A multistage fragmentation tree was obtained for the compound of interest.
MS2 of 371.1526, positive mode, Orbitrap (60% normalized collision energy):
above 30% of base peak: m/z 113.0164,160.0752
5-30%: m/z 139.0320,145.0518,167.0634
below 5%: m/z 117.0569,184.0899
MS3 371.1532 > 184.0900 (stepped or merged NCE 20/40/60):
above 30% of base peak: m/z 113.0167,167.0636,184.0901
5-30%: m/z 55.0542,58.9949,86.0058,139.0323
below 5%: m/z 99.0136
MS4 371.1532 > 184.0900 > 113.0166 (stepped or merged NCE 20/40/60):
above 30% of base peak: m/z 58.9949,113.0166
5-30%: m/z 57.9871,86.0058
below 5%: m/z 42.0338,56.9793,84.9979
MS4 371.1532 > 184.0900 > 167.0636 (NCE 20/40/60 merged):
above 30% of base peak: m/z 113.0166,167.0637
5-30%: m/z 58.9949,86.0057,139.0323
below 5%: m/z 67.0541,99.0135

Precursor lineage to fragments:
C19H23N4O2S+ -(C11H9NO2)-> C8H14N3S+ -(C4H9N)-> C4H5N2S+
C19H23N4O2S+ -(C11H9NO2)-> C8H14N3S+ -(H3N)-> C8H11N2S+
{"adduct": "[M+H]+", "formula": "C19H22N4O2S", "smiles": "COc1ccc2[nH]cc(CC(=O)NC3CCN(c4nccs4)CC3)c2c1"}
